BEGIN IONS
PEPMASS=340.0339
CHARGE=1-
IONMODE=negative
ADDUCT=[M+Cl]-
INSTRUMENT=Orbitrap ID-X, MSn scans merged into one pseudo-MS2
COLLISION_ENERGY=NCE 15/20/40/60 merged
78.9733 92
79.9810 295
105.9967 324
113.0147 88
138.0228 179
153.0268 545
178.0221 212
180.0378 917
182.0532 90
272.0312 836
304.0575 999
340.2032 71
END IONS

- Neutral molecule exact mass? 305.0646
- Can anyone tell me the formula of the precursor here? C11H13ClF2N3O3S-
- Identify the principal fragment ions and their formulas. 304.0575 C11H12F2N3O3S-; 272.0312 C10H8F2N3O2S-; 180.0378 C8H4F2N3-; 153.0268 C7H3F2N2-; 105.9967 C2H4NO2S-
- Any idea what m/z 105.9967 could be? C2H4NO2S-
- Neutral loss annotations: ClH (hydrogen chloride) to 304.0575
- Deduce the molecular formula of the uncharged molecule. C11H13F2N3O3S
- rdbe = 6
- Does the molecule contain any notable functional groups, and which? methoxy, sulfonamide, benzene ring, imidazole, aryl fluoride
- SMILES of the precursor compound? COCCS(=O)(=O)NCc1nc2c(F)c(F)ccc2[nH]1
